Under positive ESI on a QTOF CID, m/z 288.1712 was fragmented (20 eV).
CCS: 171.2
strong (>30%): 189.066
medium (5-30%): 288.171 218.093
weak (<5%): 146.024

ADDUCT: [M+H]+
NEUTRAL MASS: 287.1634
CANDIDATE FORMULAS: C16H21N3O2 (+1.9 ppm), C13H25ClF3N (+4.0 ppm), C11H21F4N3O (+6.4 ppm), C9H18FN9O (+7.3 ppm); 14 CHNOPSFCl formulas within 10 ppm
FORMULA: C16H21N3O2
PRECURSOR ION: C16H22N3O2+
FRAGMENTS: 218.093 C11H12N3O2+; 189.066 C10H9N2O2+
RDBE: 8
SMILES: CC(CNc1nc2ccccc2c(=O)n1CCO)C1CC1
